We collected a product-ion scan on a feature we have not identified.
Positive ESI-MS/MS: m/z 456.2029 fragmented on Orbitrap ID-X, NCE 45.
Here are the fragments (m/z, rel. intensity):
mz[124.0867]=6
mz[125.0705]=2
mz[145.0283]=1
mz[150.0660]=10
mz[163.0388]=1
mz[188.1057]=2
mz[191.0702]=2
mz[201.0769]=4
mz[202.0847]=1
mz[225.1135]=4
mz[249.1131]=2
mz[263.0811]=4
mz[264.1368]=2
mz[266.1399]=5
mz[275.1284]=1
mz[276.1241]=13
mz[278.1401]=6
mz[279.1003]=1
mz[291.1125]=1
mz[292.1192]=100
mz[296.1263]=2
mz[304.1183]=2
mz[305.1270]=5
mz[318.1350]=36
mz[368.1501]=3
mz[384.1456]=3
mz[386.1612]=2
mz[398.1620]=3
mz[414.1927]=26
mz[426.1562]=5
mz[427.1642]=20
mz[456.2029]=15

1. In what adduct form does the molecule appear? [M+H]+
2. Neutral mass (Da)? 455.1957
3. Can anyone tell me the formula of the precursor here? C26H26N5O3+
4. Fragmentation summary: 427.1642 C24H21N5O3+; 414.1927 C24H24N5O2+; 318.1350 C18H16N5O+; 305.1270 C19H17N2O2+; 292.1192 C16H14N5O+; 278.1401 C16H16N5+; 276.1241 C16H14N5+; 266.1399 C15H16N5+
5. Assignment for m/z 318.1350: C18H16N5O+
6. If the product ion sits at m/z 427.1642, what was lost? C2H5
7. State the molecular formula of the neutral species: C26H25N5O3
8. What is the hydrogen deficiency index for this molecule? 17
9. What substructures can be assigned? lactam; phenol; benzene ring; pyrazole; pyrimidine
10. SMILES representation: O(CC)c1cc(C2CC(=O)Nc3c2c(-c2ccccc2)nn3-c2nc(C)cc(C)n2)ccc1O
